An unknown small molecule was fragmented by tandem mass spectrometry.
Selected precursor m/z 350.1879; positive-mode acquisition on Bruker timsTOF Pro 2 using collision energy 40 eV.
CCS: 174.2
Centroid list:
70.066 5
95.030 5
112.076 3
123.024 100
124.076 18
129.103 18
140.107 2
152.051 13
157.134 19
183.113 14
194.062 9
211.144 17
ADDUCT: [M+H]+
FORMULA: C18H24FN3O3
GROUPS: amide; tertiary amine; benzene ring; morpholine; pyrrolidine; aryl fluoride
SMILES: O=C(NCCC(=O)N1CCC(N2CCOCC2)C1)c1ccc(F)cc1
NAME: 4-fluoro-N-{3-[3-(morpholin-4-yl)pyrrolidin-1-yl]-3-oxopropyl}benzamide
